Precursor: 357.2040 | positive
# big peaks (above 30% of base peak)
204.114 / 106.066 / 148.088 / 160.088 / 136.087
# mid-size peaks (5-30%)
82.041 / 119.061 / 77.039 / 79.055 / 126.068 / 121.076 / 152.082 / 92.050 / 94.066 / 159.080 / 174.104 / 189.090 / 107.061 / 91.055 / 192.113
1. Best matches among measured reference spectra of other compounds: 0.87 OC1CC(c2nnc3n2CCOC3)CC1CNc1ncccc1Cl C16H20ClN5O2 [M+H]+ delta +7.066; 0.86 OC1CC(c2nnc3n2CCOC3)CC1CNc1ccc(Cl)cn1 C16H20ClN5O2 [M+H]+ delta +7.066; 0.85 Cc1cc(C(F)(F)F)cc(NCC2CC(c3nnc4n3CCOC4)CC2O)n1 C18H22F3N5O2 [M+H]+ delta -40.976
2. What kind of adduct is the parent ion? [M+H]+
3. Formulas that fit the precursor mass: C18H24N6O2 (+1.8 ppm), C11H29FN8S2 (+7.5 ppm), C12H29ClN6O4 (+8.0 ppm); 49 CHNOPSFCl formulas within 10 ppm
4. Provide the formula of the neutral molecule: C18H24N6O2
5. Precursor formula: C18H25N6O2+
6. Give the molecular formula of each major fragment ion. 204.114 C11H14N3O+, 160.088 C9H10N3+, 148.088 C8H10N3+, 136.087 C7H10N3+, 82.041 C3H4N3+
7. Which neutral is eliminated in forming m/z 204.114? C7H11N3O
8. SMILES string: O1CCn2c(nnc2C2CC(O)C(CNc3ncnc4c3CCC4)C2)C1
9. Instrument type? Bruker timsTOF Pro 2
10. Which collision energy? 60 eV
11. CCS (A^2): 186.2
